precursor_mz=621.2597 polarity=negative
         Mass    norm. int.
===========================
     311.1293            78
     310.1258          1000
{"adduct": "[2M-H]-", "neutral_mass": "311.1333", "formula": "C16H19F2NO3", "fragments": "310.1258 C16H18F2NO3-", "instrument": "Bruker timsTOF Pro 2", "collision_energy": "20 eV", "ccs": "233.9"}
